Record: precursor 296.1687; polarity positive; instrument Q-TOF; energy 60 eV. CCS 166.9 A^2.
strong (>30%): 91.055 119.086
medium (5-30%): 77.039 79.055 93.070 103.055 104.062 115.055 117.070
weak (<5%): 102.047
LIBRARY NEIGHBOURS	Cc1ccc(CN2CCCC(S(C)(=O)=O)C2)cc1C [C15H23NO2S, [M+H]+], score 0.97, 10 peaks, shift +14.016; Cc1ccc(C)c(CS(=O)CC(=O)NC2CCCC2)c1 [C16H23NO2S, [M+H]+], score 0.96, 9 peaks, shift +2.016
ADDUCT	[M+H]+
CANDIDATE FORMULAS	C9H25N7S2 (+0.5 ppm), C13H26FNO3S (-1.1 ppm), C16H25NO2S (+2.8 ppm), C12H25NO7 (-5.7 ppm), C13H29NO2S2 (-8.6 ppm); 13 CHNOPSFCl formulas within 10 ppm
FORMULA	C16H25NO2S
FRAGMENTS	119.086 C9H11+, 117.070 C9H9+, 104.062 C8H8+, 103.055 C8H7+, 91.055 C7H7+
SMILES	Cc1ccc(C)c(CS(=O)C(C)C(=O)NC(C)(C)C)c1
